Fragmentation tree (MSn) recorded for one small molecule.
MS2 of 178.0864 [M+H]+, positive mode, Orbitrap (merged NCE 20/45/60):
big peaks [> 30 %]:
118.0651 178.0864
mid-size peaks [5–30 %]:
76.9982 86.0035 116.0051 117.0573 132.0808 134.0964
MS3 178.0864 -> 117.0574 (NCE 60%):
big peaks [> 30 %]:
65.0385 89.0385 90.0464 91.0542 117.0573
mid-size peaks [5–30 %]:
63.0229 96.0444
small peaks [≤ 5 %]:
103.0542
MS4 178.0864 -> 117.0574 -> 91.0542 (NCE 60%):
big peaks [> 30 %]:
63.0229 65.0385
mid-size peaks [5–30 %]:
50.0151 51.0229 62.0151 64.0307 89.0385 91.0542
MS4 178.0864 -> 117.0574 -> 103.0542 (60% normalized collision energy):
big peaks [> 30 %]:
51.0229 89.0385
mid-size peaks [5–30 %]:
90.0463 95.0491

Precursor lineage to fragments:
C10H12NO2+ -(C2H5O2)-> C8H7N+ -(CN)-> C7H7+
C10H12NO2+ -(C2H5O2)-> C8H7N+ -(N)-> C8H7+
1. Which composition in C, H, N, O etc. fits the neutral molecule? C10H11NO2
2. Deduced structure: Cc1ccncc1C1CC1C(=O)O
